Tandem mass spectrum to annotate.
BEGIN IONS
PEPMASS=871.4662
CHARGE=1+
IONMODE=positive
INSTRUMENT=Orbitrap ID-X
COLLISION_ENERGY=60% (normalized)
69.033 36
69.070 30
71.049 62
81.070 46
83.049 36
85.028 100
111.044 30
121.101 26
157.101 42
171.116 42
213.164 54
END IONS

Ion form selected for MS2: [M+H]+. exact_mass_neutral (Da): 870.4613. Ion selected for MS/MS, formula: C44H71O17+. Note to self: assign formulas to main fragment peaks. 85.028 C4H5O2+; 83.049 C5H7O+; 81.070 C6H9+; 71.049 C4H7O+; 69.033 C4H5O+. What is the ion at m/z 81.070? C6H9+. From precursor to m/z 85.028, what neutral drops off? C40H66O15. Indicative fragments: 69.070 = prenyl cation. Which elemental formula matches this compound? C44H70O17. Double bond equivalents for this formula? 10. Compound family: Steroids and steroid derivatives. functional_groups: alcohol; glycoside; steroid-type tetracycle. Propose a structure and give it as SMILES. C12CC=C3CC(OC4OC(CO)C(OC5OCC(O)C(O)C5O)C(O)C4OC4OC(C)C(O)C(O)C4O)CCC3(C)C1CCC1(C)C2CC2OC3(CCC(C)CO3)C(C)C21O. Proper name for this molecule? 17-Hydroxy sprengerinin C.
